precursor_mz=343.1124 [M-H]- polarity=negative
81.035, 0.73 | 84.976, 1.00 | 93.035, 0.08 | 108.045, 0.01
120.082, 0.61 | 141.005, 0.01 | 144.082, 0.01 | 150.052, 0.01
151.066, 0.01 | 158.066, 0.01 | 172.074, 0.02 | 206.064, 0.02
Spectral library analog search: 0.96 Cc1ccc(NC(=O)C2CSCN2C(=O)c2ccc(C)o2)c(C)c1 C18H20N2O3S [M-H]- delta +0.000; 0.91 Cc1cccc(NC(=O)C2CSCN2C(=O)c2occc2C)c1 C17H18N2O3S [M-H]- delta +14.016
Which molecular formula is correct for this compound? C18H20N2O3S
Give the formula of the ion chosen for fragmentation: C18H19N2O3S-
Major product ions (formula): 120.082 C8H10N-; 84.976 C3HOS-; 81.035 C5H5O-
Suggested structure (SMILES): c1(C(=O)N2CSCC2C(=O)Nc2cccc(C)c2C)ccc(C)o1
MS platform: Bruker timsTOF Pro 2
Collision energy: 60 eV
Collision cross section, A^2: 184.0
